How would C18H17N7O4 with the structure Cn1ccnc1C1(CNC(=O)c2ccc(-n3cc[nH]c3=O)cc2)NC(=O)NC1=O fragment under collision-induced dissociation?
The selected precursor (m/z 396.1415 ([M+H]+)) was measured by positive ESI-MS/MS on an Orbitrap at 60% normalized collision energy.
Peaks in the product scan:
83.0603;3 = C4H7N2+
108.0555;3 = C5H6N3+
110.0712;37 = C5H8N3+
116.0494;15 = C8H6N+
117.0573;5 = C8H7N+
131.0603;12 = C8H7N2+
132.0443;4 = C8H6NO+
138.0661;4 = C6H8N3O+
159.0552;36 = C9H7N2O+
177.0659;5
181.0720;4 = C7H9N4O2+
187.0502;100 = C10H7N2O2+
